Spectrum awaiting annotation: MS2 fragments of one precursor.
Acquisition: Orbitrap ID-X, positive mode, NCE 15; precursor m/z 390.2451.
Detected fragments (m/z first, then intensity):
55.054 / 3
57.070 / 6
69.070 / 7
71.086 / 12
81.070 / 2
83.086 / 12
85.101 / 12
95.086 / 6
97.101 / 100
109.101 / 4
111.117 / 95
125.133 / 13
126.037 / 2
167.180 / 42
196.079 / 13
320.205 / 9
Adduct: [M+H]+
Formula: C23H35NO2S
Groups: amide, thioether, benzene ring
Smiles: CCC(CC)CC1(C(=O)Nc2ccccc2SC(=O)C(C)C)CCCCC1
Name: Dalcetrapib
